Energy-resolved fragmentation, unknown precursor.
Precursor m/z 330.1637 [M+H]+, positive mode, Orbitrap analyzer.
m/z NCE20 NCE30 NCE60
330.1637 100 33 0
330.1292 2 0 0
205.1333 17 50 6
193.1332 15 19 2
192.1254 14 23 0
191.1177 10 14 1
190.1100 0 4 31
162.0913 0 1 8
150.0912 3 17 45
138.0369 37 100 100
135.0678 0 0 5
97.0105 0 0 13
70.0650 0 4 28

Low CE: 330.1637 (C18H24N3OS+) most intense. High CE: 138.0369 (C7H8NS+) most intense.
fragments	205.1333 C12H17N2O+; 193.1332 C11H17N2O+; 192.1254 C11H16N2O+; 191.1177 C11H15N2O+; 190.1100 C11H14N2O+; 150.0912 C9H12NO+; 138.0369 C7H8NS+; 70.0650 C4H8N+
formula	C18H23N3OS
smiles	COc1ccccc1N1CCN(Cc2nc3c(s2)CCC3)CC1
